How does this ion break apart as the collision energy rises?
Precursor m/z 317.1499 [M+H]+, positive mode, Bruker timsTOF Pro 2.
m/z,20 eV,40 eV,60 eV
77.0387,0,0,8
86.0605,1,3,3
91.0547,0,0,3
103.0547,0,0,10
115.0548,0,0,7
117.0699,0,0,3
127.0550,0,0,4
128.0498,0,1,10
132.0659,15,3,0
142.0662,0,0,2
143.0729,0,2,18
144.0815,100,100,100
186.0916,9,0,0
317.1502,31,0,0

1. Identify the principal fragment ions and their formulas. 144.0815 C10H10N+; 143.0729 C10H9N+; 132.0659 C5H10NO3+; 128.0498 C9H6N+
2. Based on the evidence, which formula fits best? C17H20N2O4
3. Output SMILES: Cn1cc(CCC(=O)N2CCOC(C(=O)O)C2)c2ccccc21
